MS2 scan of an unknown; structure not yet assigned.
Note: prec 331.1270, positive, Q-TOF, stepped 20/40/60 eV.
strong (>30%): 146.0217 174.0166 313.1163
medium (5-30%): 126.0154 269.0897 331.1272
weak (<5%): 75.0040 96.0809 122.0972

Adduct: [M+H]+
Exact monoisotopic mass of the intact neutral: 330.1191
Main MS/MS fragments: 313.1163 C15H16F3N2O2+; 174.0166 C7H3F3NO+; 146.0217 C6H3F3N+
Give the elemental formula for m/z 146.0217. C6H3F3N+
Formula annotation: C15H17F3N2O3
Annotated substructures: carboxylic acid, amide, pyridine, piperidine, trifluoromethyl
SMILES: O=C(O)CCC1CCCN(C(=O)c2ncccc2C(F)(F)F)C1
Identity: 3-{1-[3-(trifluoromethyl)pyridine-2-carbonyl]piperidin-3-yl}propanoic acid
